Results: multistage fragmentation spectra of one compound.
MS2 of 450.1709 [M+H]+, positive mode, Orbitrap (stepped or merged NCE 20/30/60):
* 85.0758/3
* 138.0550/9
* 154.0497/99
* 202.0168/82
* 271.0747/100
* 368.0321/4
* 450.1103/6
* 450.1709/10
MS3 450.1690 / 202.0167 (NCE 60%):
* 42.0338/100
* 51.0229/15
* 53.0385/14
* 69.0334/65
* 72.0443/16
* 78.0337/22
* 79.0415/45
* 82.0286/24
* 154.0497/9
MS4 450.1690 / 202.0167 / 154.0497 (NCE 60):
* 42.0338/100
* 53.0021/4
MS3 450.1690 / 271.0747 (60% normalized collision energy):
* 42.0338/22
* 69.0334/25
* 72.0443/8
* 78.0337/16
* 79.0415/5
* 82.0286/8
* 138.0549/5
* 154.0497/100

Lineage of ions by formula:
C21H28N3O6S+, minus C14H20N2O2 gives C7H8NO4S+, minus OS gives C7H8NO3+
C21H28N3O6S+, minus C10H13NO2 gives C11H15N2O4S+
MolecularFormula: C21H27N3O6S. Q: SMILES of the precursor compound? CCOc1ccc(N(C)C(=O)C2CCCN2S(=O)(=O)c2cc(C(=O)OC)n(C)c2)cc1. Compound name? METHYL 4-({2-[(4-ETHOXYPHENYL)(METHYL)CARBAMOYL]PYRROLIDIN-1-YL}SULFONYL)-1-METHYL-1H-PYRROLE-2-CARBOXYLATE.
